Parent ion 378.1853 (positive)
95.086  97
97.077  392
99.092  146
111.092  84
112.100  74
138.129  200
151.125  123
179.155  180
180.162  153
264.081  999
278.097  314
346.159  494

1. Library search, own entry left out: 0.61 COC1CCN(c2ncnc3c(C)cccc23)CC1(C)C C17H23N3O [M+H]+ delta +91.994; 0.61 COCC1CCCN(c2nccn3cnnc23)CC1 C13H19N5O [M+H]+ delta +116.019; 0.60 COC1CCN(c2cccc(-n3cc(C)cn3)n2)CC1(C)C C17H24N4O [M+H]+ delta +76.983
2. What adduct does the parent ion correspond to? [M+H]+
3. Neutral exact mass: 377.1773
4. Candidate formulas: C19H27N3O3S (+1.9 ppm), C16H26ClF2N5O (-3.6 ppm), C12H21F6N7 (+4.7 ppm); 69 CHNOPSFCl formulas within 10 ppm
5. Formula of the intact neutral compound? C19H27N3O3S
6. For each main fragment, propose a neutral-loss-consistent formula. 346.159 C18H24N3O2S+; 264.081 C12H14N3O2S+; 97.077 C5H9N2+
7. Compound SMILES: COC(CN1CCN(S(=O)(=O)c2ccccc2C#N)CC1)C1CCCC1
8. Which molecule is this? 2-{[4-(2-cyclopentyl-2-methoxyethyl)piperazin-1-yl]sulfonyl}benzonitrile
9. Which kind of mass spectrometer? Bruker timsTOF Pro 2
10. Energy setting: 40 eV
11. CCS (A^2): 192.9
